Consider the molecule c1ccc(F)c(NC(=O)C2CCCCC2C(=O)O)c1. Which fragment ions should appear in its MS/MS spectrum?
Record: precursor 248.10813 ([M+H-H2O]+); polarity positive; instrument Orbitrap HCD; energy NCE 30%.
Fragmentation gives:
**strong [>30%]** 83.08518 [C6H11+], 138.03476 [C7H5FNO+], 220.11337 [C13H15FNO+]
**medium [5-30%]** 55.05399 [C4H7+], 81.06951 [C6H9+], 109.06452 [C7H9O+], 110.03973 [C6H5FN+], 156.04532, 202.10259 [C13H13FN+], 248.10840 [C14H15FNO2+]
